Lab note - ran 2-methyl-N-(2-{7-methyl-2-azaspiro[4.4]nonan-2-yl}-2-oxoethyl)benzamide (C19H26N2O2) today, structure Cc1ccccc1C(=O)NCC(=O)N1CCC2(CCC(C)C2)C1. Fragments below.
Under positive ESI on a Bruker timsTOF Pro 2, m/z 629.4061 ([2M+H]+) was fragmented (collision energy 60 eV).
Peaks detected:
Low, <5% at m/z 148.0772, 297.1958, 315.2069.
Mid, 5-30% at m/z 91.0553, 176.0708.
High, >30% at m/z 119.0501, 140.1444.
